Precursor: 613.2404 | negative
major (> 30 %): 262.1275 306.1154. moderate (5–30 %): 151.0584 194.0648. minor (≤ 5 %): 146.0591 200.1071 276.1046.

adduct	[2M-H]-
formula	C16H21NO3S
fragments	306.1154 C16H20NO3S-, 262.1275 C15H20NOS-, 194.0648 C10H12NOS-, 151.0584 C9H11S-
smiles	CCSCc1ccc(C(=O)N2CCC(C)(C(=O)O)C2)cc1
instrument	Bruker timsTOF Pro 2
collision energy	60 eV
ccs	243.6
